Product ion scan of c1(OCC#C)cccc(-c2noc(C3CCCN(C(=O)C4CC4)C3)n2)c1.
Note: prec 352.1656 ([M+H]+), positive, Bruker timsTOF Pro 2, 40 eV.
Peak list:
(69.0337,185) <C4H5O+>;
(84.0809,999) <C5H10N+>;
(94.0654,23) <C6H8N+>;
(110.0598,34) <C6H8NO+>;
(112.0760,463) <C6H10NO+>;
(152.1072,82) <C9H14NO+>;
(213.1031,23) <C13H13N2O+>;
(284.1395,73) <C16H18N3O2+>
